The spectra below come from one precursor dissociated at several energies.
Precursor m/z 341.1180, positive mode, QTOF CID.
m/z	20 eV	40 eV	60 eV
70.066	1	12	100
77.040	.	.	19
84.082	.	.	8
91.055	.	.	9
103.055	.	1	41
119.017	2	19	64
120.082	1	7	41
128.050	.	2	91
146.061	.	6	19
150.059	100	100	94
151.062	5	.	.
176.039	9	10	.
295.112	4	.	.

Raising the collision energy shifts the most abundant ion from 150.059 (C5H12NO2S+) to 70.066 (C4H8N+).
ADDUCT: [M+H]+
FRAGMENTS: 150.059 C5H12NO2S+; 146.061 C9H8NO+; 128.050 C9H6N+; 120.082 C8H10N+; 119.017 C4H7O2S+; 103.055 C8H7+; 77.040 C6H5+; 70.066 C4H8N+
FORMULA: C15H20N2O5S
SMILES: CN(C(=O)NC(Cc1ccccc1)C(=O)O)C1CCS(=O)(=O)C1
NAME: (2S)-2-{[(1,1-dioxo-1lambda6-thiolan-3-yl)(methyl)carbamoyl]amino}-3-phenylpropanoic acid
